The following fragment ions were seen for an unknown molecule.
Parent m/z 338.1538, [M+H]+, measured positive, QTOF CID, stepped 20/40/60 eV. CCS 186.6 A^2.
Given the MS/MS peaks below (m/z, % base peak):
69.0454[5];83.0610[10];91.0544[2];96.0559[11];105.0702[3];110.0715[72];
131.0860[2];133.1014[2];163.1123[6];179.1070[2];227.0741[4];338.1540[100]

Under [M+H]+, neutral M equals 338.1538 - 1.0073 = 337.1465 Da.
Mass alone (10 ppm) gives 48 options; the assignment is C16H23N3O3S, error +1.5 ppm, RDBE 7.
Main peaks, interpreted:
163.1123 C11H15O+, loss of C5H9N3O2S
110.0715 C5H8N3+, loss of C11H16O3S
96.0559 C4H6N3+, loss of C12H18O3S
83.0610 C4H7N2+, loss of C12H17NO3S
69.0454 C3H5N2+, loss of C13H19NO3S
Answer: C16H23N3O3S, n1(C)cc(N(C)S(=O)(=O)c2cc(C(C)C)c(OC)cc2C)cn1
